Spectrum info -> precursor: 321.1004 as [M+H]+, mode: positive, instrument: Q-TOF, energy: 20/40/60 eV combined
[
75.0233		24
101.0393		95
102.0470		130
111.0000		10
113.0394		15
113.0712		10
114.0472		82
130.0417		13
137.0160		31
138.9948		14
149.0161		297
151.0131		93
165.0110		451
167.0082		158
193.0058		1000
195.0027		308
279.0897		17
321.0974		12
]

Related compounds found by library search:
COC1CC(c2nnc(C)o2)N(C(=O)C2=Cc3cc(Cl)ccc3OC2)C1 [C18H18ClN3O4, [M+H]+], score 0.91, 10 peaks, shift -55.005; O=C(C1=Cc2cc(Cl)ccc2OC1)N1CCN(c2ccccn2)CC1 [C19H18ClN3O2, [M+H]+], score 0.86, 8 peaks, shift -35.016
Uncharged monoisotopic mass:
320.0928
Formula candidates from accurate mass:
C13H20O7S (+0.5 ppm), C16H17ClN2O3 (+1.1 ppm), C12H21N2O4PS (-8.9 ppm), C7H18F2N6O2S2 (+9.5 ppm); 74 CHNOPSFCl formulas within 10 ppm
Give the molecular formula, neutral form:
C16H17ClN2O3
What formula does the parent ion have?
C16H18ClN2O3+
From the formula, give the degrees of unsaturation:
9
Identify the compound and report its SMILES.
CC(=O)N1CCN(C(=O)C2=Cc3cc(Cl)ccc3OC2)CC1
